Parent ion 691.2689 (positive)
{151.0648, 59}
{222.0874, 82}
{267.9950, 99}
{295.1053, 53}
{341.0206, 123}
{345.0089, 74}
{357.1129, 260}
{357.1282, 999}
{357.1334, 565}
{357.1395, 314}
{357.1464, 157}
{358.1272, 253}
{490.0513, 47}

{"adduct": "[2M+Na]+", "formula": "C17H17F3N4", "rdbe": "10", "smiles": "c1ccc(CC(F)(F)F)c(NCc2cn3c(C)cc(C)nc3n2)c1", "instrument": "Bruker timsTOF Pro 2", "collision_energy": "40 eV", "ccs": "241.1"}
